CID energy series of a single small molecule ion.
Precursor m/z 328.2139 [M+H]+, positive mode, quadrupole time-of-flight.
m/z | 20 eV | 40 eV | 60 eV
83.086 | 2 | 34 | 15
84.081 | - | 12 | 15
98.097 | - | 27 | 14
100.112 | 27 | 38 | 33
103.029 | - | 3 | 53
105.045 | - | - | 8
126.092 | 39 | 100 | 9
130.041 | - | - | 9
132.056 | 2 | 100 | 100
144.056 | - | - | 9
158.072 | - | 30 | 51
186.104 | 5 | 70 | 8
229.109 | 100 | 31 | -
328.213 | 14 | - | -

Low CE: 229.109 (C12H13N4O+) most intense. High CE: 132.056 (C7H6N3+) most intense.
1. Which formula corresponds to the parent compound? C18H25N5O
2. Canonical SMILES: CC1CCCN(C(=O)NC2CCN(c3ccc(C#N)cn3)CC2)C1
3. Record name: N-[1-(5-cyanopyridin-2-yl)piperidin-4-yl]-3-methylpiperidine-1-carboxamide
